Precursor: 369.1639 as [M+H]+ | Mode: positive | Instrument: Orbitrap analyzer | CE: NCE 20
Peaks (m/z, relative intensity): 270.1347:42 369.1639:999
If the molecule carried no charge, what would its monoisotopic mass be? 368.1572. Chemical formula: C16H19F3N6O. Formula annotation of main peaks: 270.1347 C14H16N5O+. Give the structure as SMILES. Cn1nccc1-c1ccc(N2CCC(C(=O)NCC(F)(F)F)CC2)nn1.
